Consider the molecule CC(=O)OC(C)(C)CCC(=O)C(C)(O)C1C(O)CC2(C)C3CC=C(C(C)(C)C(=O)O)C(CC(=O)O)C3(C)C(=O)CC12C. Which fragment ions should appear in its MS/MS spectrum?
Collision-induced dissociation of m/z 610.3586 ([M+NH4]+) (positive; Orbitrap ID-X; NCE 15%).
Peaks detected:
+++ above 30% of base peak: 487.305 [C29H43O6+]	533.311 [C30H45O8+]. ++ 5-30%: 113.095 [C7H13O+]	299.055	469.295 [C29H41O5+]	515.301 [C30H43O7+]. + below 5%: 167.106 [C10H15O2+]	185.117 [C10H17O3+]	203.106 [C13H15O2+]	451.282 [C29H39O4+]	497.294	610.361.
